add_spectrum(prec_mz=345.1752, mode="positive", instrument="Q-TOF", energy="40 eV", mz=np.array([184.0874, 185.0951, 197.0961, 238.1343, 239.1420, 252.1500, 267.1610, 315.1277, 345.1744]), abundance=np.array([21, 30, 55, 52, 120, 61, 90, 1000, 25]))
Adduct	[M+H]+
Formula	C18H24N4OS
Smiles	CS(C)(=O)=NCC1CCN(c2ccnc(-c3ccccc3)n2)CC1
Name	dimethyl({[1-(2-phenylpyrimidin-4-yl)piperidin-4-yl]methyl}imino)-lambda6-sulfanone
